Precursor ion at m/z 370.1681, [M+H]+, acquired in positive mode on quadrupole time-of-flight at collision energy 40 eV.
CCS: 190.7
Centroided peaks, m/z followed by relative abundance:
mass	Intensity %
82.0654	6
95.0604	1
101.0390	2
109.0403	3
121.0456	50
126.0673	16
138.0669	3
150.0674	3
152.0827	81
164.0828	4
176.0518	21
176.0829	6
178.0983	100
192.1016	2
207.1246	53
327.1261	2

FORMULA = C19H20FN5O2
SMILES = COc1ccnc(N2CCN(Cc3ncc(-c4ccccc4F)o3)CC2)n1
